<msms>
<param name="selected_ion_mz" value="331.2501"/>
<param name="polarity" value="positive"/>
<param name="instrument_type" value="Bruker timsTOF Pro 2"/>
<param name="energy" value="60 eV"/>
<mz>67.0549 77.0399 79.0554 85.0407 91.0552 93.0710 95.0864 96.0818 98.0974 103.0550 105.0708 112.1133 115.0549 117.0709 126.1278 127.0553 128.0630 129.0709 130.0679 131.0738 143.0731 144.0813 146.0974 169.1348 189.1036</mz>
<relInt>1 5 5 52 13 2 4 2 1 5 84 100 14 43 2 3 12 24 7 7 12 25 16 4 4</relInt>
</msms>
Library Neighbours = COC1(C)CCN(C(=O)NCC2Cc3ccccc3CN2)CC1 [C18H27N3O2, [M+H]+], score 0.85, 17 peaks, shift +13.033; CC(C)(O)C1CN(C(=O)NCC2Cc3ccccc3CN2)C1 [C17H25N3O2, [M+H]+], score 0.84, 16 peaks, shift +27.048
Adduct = [M+H]+
Formula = C19H30N4O
Fragments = 146.0974 C10H12N+, 144.0813 C10H10N+, 129.0709 C10H9+, 117.0709 C9H9+, 115.0549 C9H7+, 112.1133 C7H14N+, 105.0708 C8H9+, 85.0407 C3H5N2O+
Diagnostic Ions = 91.0552 = benzyl/tropylium
Rdbe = 7
Groups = secondary amine; urea; benzene ring; piperidine
Smiles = CNCCC1CCN(C(=O)NCC2Cc3ccccc3CN2)CC1
